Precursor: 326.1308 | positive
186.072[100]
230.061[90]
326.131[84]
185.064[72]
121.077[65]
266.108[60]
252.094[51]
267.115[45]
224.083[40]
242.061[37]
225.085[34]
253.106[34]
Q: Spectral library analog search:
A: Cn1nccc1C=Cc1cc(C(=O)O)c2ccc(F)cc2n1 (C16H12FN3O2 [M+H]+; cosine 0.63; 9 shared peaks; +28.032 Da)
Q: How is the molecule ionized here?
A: [M+H]+
Q: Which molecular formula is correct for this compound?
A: C18H16FN3O2
Q: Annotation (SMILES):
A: OC(=O)c1cc(C=Cc2cn(C)nc2CC)nc2cc(F)ccc12
Q: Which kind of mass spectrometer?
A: Bruker timsTOF Pro 2
Q: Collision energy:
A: 40 eV
Q: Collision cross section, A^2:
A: 182.3
